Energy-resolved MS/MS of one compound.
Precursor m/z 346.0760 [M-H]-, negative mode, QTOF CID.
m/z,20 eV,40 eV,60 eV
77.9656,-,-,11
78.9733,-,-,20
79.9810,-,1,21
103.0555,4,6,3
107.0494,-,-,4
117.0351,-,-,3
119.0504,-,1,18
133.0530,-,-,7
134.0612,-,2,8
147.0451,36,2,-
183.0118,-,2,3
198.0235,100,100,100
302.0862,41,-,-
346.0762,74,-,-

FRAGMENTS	302.0862 C16H16NO3S-, 198.0235 C8H8NO3S-, 147.0451 C9H7O2-, 119.0504 C8H7O-, 79.9810 H2NO2S-, 78.9733 HNO2S-, 77.9656 NO2S-
FORMULA	C17H17NO5S
SMILES	O=C(O)c1ccccc1CCNS(=O)(=O)c1ccc2c(c1)CCO2
